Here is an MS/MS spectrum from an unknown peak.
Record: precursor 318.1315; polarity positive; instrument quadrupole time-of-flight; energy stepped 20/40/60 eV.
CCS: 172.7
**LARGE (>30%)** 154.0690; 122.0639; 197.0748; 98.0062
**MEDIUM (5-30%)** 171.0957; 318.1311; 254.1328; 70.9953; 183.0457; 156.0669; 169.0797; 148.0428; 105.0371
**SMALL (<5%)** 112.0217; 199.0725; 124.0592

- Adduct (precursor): [M+H]+
- Mass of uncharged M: 317.1232
- Peak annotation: 254.1328 C12H20N3OS+, 197.0748 C9H13N2OS+, 171.0957 C8H15N2S+, 169.0797 C8H13N2S+, 154.0690 C8H12NS+, 122.0639 C4H12NOS+, 98.0062 C4H4NS+, 70.9953 C3H3S+
- Which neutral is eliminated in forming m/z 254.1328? CH4OS
- Chemical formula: C13H23N3O2S2
- Which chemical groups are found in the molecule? urea, thiazole
- Identify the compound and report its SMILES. CS(=O)CC(C)NC(=O)NCc1csc(C(C)(C)C)n1
